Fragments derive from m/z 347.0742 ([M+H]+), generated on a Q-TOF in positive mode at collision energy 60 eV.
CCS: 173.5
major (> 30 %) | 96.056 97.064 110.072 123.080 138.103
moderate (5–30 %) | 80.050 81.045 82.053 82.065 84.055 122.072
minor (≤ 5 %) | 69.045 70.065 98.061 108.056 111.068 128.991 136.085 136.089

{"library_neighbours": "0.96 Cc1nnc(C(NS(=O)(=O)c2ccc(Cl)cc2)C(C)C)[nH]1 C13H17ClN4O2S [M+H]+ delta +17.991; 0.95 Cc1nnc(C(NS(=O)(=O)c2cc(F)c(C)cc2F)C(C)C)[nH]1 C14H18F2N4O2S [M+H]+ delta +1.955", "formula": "C13H16ClFN4O2S", "smiles": "Cc1nnc(C(NS(=O)(=O)c2c(F)cccc2Cl)C(C)C)[nH]1", "name": "2-chloro-6-fluoro-N-[2-methyl-1-(5-methyl-4H-1,2,4-triazol-3-yl)propyl]benzene-1-sulfonamide"}
